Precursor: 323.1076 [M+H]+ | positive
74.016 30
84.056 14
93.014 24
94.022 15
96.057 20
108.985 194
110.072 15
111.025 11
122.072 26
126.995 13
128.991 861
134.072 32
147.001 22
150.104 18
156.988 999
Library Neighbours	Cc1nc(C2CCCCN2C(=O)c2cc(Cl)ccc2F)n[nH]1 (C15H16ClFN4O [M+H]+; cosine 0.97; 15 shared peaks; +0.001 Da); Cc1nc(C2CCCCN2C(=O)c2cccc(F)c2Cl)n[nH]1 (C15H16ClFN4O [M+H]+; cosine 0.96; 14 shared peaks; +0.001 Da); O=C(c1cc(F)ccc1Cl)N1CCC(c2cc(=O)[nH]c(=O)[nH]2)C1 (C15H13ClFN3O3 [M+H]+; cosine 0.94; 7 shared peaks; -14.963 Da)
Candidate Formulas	C15H16ClFN4O (+2.0 ppm), C15H24ClFS2 (+3.5 ppm), C13H12F2N6O2 (+4.2 ppm), C11H22Cl2F2N2O2 (-7.2 ppm), C12H16F2N2O6 (+8.3 ppm); 68 CHNOPSFCl formulas within 10 ppm
Formula	C15H16ClFN4O
Fragments	128.991 C6H3ClF+
Groups	amide; benzene ring; piperidine; aryl fluoride; aryl chloride
Smiles	Cc1nc(C2CCCCN2C(=O)c2cccc(Cl)c2F)n[nH]1
Instrument	Bruker timsTOF Pro 2
Collision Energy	60 eV
Ccs	173.9
